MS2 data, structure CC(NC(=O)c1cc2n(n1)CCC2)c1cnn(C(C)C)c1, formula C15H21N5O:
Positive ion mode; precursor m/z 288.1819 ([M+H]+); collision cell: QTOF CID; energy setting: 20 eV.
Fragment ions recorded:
m_z=137.1083 relInt=100 | m_z=135.0561 relInt=29 | m_z=288.1826 relInt=25 | m_z=152.0826 relInt=22 | m_z=178.0985 relInt=17 | m_z=95.0613 relInt=16
